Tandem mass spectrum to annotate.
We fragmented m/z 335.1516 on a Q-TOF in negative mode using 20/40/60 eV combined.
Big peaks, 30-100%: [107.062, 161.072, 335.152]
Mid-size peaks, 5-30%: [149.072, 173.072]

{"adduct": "[M-H]-", "formula": "C19H20N4O2", "smiles": "Cc1ccc(NC(=O)CCNC(=O)c2cn(C)c3ccccc23)nc1"}
